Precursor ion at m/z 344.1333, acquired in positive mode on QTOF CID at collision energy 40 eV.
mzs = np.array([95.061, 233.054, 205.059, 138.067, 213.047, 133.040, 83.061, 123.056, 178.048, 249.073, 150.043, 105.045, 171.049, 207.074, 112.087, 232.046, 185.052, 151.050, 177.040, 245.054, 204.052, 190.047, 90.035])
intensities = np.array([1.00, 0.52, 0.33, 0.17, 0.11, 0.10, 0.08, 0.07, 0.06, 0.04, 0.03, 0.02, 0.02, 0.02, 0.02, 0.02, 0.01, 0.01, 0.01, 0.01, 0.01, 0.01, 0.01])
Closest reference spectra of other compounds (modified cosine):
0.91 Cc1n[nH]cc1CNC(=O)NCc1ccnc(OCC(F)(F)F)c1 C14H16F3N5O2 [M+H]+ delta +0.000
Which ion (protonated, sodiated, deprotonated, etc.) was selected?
[M+H]+
What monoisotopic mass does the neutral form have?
343.1256
Neutral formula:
C14H16F3N5O2
Give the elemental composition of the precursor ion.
C14H17F3N5O2+
Major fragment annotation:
233.054 C9H8F3N2O2+, 213.047 C9H7F2N2O2+, 205.059 C8H8F3N2O+, 138.067 C6H8N3O+, 133.040 C7H5N2O+, 123.056 C6H7N2O+, 95.061 C5H7N2+, 83.061 C4H7N2+
Groups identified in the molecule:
urea; pyridine; pyrazole; trifluoromethyl
Putative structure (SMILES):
Cn1cc(CNC(=O)NCc2ccnc(OCC(F)(F)F)c2)cn1
